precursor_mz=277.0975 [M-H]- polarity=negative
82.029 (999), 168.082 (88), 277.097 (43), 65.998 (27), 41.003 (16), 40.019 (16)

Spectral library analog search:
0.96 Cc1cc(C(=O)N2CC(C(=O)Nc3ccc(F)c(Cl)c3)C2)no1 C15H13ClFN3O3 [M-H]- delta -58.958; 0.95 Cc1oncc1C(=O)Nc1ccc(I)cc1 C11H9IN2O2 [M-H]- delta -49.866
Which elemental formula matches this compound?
C17H14N2O2
What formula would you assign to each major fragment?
168.082 C12H10N-; 82.029 C4H4NO-
Which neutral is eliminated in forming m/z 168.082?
C5H3NO2
Which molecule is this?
hDHODH-IN-1
Structure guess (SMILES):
CC(O)=C(C#N)C(=O)Nc1ccc(-c2ccccc2)cc1
Instrument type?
Orbitrap ID-X
Collision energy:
30% (normalized)
